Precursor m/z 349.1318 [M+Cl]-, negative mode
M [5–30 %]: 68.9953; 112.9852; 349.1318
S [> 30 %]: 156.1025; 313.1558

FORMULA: C18H22N2O3
FRAGMENTS: 313.1558 C18H21N2O3-, 156.1025 C8H14NO2-
SMILES: Cc1[nH]c2ccccc2c1C(=O)N1CCCC(CCC(=O)O)C1
INSTRUMENT: Orbitrap ID-X
COLLISION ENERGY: stepped or merged NCE 15/20/60
